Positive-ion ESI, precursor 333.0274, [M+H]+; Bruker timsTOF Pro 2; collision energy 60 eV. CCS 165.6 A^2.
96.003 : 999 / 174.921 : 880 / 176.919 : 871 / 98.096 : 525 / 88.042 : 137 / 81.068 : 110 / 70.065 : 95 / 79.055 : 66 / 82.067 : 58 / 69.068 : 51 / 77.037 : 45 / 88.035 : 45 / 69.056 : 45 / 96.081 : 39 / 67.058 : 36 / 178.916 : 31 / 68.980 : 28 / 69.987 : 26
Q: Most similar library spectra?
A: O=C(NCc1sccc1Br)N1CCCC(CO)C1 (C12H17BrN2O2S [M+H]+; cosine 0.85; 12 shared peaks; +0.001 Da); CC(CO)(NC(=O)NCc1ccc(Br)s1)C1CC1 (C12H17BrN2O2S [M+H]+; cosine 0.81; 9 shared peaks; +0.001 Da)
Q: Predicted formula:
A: C12H17BrN2O2S
Q: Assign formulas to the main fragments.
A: 174.921 C5H4BrS+; 98.096 C6H12N+; 96.003 C5H4S+; 81.068 C6H9+; 79.055 C6H7+; 77.037 C6H5+; 70.065 C4H8N+; 69.068 C5H9+
Q: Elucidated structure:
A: O=C(NCc1ccc(Br)s1)N1CCCC(O)CC1
Q: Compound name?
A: N-[(5-bromothiophen-2-yl)methyl]-4-hydroxyazepane-1-carboxamide
